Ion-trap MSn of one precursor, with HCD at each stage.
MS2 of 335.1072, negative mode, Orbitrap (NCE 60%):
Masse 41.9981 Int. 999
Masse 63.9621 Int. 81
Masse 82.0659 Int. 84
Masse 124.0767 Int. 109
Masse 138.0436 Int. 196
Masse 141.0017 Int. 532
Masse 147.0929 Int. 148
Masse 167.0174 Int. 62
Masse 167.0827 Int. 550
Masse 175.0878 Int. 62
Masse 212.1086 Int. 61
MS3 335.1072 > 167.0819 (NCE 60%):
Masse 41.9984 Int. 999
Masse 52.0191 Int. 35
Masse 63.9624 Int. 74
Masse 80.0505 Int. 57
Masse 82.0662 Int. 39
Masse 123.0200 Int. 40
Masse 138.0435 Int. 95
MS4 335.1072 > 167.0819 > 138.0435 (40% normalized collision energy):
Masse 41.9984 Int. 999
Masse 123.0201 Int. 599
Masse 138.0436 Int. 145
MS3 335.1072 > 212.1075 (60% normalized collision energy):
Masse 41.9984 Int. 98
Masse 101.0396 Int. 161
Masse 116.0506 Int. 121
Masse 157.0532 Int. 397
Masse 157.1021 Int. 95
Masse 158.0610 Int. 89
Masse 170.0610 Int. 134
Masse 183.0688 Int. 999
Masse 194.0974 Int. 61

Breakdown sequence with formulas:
C16H19N2O4S- -(C8H8O2S)-> C8H11N2O2- -(C2H5)-> C6H6N2O2-
C16H19N2O4S- -(C2H5NO3S)-> C14H14NO-
Determine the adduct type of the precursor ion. [M-H]-. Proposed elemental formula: C16H20N2O4S. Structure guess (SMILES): CNC(=O)C1(NC(=O)C2Cc3ccccc3S2(=O)=O)CCCC1.
